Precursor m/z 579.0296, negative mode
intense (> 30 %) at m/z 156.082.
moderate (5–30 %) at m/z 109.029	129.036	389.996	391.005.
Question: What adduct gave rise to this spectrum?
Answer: [M+HCOO]-
Question: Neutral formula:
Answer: C25H18Cl3FN2O4
Question: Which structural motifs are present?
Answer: carboxylic acid, benzene ring, indole, aryl chloride
Question: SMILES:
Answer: Cc1cn(C(=O)c2c(-c3c(Cl)cc(Cl)cc3Cl)noc2C(C)(C)F)c2cccc(C=CC(=O)O)c12
Question: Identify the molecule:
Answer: Safusidenib
Question: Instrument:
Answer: Orbitrap ID-X
Question: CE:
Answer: NCE 60%
